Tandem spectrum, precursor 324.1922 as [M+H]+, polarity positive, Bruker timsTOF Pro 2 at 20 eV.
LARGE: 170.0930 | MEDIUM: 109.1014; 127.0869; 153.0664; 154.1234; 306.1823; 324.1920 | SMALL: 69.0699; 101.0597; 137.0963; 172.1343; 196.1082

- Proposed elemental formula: C16H25N3O4
- Give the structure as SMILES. CC(C)c1cc(NC(=O)NC(C)C2CC(C(=O)O)C2(C)C)no1
